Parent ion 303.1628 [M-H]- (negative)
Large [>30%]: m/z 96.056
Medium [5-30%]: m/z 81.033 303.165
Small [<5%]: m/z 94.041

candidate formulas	C16H21FN4O (+0.5 ppm), C11H21F5N4 (+4.7 ppm), C9H18F2N10 (+5.5 ppm), C11H24N6O2S (+6.3 ppm); 19 CHNOPSFCl formulas within 10 ppm
formula	C16H21FN4O
fragments	96.056 C4H6N3-, 81.033 C5H5O-
smiles	CC(C)C(Cc1ccc(F)cc1)NC(=O)Nc1ccnn1C
instrument	Bruker timsTOF Pro 2
collision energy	stepped 20/40/60 eV
ccs	182.7
